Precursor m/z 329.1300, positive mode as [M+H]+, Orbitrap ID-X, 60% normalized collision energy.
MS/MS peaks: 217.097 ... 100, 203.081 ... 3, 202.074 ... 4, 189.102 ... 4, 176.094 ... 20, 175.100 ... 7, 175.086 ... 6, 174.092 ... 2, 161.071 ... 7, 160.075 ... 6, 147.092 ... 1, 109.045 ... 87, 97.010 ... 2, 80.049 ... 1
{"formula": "C18H17FN2O3", "smiles": "CN1C(=O)CCc2cc(NC(=O)COc3ccc(F)cc3)ccc21"}
